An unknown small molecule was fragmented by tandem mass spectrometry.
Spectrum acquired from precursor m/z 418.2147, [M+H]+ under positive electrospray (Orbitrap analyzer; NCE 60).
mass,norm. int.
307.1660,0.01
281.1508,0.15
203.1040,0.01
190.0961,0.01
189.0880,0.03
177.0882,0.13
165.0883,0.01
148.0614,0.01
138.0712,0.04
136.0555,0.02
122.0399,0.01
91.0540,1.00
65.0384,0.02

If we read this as [M+H]+, the neutral should be 418.2147 - 1.0073 = 417.2074 Da.
Accurate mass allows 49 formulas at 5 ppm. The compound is C23H24FN7 (-0.7 ppm, 15 rings plus double bonds).
The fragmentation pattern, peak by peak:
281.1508 C15H17N6+, loss of C8H8FN
189.0880 C8H9N6+, loss of C15H16FN
177.0882 C7H9N6+, loss of C16H16FN
138.0712 C8H9FN+, loss of C15H16N6
91.0540 C7H7+, loss of C16H18FN7; benzyl/tropylium
Annotation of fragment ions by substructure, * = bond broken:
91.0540 *Cc1ccccc1
Structure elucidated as c1cc(N2CCN(c3nc(NCc4ccccc4)c4cnn(C)c4n3)CC2)ccc1F; its formula is C23H24FN7.
